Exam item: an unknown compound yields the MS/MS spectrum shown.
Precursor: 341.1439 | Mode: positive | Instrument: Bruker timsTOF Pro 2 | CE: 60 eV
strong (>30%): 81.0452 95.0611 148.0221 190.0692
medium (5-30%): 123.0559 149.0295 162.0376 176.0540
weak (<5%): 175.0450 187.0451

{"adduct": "[M+H]+", "formula": "C18H20N4OS", "smiles": "O=C(CCc1c[nH]cn1)N1CCCC(c2nc3ccccc3s2)C1", "name": "1-[3-(1,3-benzothiazol-2-yl)piperidin-1-yl]-3-(1H-imidazol-4-yl)propan-1-one"}
